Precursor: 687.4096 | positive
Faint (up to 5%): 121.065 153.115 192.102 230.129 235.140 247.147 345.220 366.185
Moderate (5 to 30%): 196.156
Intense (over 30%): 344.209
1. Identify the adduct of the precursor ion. [2M+H]+
2. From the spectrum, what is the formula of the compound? C18H25N5O2
3. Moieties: amide; methoxy; tertiary amine; benzene ring; piperazine
4. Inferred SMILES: CCc1nc(CN2CCN(C(=O)Cc3ccc(OC)cc3)CC2)n[nH]1
5. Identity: 1-{4-[(5-ethyl-1H-1,2,4-triazol-3-yl)methyl]piperazin-1-yl}-2-(4-methoxyphenyl)ethan-1-one
6. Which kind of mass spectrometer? Bruker timsTOF Pro 2
7. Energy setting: stepped 20/40/60 eV
8. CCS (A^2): 259.6
